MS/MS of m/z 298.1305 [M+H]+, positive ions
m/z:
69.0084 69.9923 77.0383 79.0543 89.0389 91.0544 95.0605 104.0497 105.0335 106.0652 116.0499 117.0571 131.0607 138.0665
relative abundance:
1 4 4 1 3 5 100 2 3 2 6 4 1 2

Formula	C15H15N5O2
Diagnostic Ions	77.0383 = phenyl
Smiles	Cn1ccnc1CNC(=O)Nc1cc(-c2ccccc2)on1
Name	3-[(1-methyl-1H-imidazol-2-yl)methyl]-1-(5-phenyl-1,2-oxazol-3-yl)urea
Instrument	Bruker timsTOF Pro 2
Collision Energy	60 eV
Ccs	174.5
